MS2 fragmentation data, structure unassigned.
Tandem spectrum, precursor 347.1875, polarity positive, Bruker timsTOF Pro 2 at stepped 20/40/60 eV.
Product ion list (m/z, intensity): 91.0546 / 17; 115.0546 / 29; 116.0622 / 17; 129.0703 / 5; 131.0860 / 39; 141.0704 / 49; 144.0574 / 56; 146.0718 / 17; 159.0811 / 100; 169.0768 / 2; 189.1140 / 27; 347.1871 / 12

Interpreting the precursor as [M+H]+ gives M = 347.1875 - 1.0073, i.e. 346.1802 Da.
Exam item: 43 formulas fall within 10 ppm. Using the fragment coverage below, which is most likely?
C18H23FN4O2 -0.8 ppm, 100%
C21H22N4O +2.5 ppm, 100%
C18H26N4OS -7.2 ppm, 100%
Candidate C21H22N4O preferred (+2.5 ppm, RDBE 13); candidates such as C18H23FN4O2 achieve the same coverage only with more heteroatom kinds.
Explained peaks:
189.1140 C10H13N4+, loss of C11H10O
159.0811 C11H11O+, loss of C10H12N4
146.0718 C8H8N3+, loss of C13H15NO
144.0574 C8H6N3+, loss of C13H17NO
141.0704 C11H9+, loss of C10H14N4O
131.0860 C10H11+, loss of C11H12N4O
116.0622 C9H8+, loss of C12H15N4O
115.0546 C9H7+, loss of C12H16N4O
91.0546 C7H7+, loss of C14H16N4O; benzyl/tropylium
Bond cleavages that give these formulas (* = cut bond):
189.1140 *N1CCN(c2ccc(C#N)cn2)CC1
159.0811 *C(=O)C1CC1c1ccccc1C
131.0860 *C1CC1c1ccccc1C
116.0622 *c1ccccc1C1CC1*
These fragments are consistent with 6-{4-[2-(2-methylphenyl)cyclopropanecarbonyl]piperazin-1-yl}pyridine-3-carbonitrile, C21H22N4O (Cc1ccccc1C1CC1C(=O)N1CCN(c2ccc(C#N)cn2)CC1).
